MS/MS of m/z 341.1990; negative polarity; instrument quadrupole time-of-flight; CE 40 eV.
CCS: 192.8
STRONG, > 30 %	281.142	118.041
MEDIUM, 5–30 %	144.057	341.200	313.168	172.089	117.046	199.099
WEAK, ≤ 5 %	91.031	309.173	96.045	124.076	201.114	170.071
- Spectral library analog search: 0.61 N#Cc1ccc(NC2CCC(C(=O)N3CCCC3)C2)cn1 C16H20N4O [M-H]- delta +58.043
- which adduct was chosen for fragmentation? [M-H]-
- Monoisotopic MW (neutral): 342.2056
- What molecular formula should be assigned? C19H26N4O2
- What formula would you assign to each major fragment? 281.142 C16H17N4O-; 144.057 C8H6N3-; 118.041 C6H4N3-
- Detected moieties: amide, methoxy, nitrile, pyridine, piperidine
- Annotated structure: COCCC1(C(=O)N2CCC(Nc3ccc(C#N)cn3)CC2)CCC1
